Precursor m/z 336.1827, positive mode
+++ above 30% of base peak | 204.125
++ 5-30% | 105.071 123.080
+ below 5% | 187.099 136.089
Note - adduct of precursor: [M+H]+. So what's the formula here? C19H21N5O. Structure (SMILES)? Cc1ccc(CC(=O)Nc2cc(C)nn2-c2nc(C)cc(C)n2)cc1. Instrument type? Bruker timsTOF Pro 2. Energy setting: 40 eV. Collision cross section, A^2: 180.0.
